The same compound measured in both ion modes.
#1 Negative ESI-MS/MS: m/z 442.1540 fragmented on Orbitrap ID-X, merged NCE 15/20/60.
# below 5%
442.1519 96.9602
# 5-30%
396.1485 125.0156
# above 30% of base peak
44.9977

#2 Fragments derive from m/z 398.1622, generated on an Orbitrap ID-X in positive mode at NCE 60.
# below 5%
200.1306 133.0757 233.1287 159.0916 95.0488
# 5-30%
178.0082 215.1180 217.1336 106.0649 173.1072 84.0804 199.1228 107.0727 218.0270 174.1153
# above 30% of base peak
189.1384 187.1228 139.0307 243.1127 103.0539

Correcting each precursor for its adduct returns 397.1558 from 442.1540 as [M+HCOO]-; 397.1549 from 398.1622 as [M+H]+.
Question: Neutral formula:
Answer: C22H24ClN3O2
Question: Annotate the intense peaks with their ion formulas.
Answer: from the [M+H]+ precursor, 243.1127 C14H15N2O2+, 189.1384 C12H17N2+, 187.1228 C12H15N2+, 139.0307 C8H8Cl+, 103.0539 C8H7+
Question: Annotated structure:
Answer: CN1C(=O)C2CCCCN2c2ccc(C(=O)NCCc3ccc(Cl)cc3)cc21
Question: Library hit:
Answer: N-[2-(4-CHLOROPHENYL)ETHYL]-5-METHYL-6-OXO-5H,6H,6AH,7H,8H,9H,10H-PYRIDO[1,2-A]QUINOXALINE-3-CARBOXAMIDE
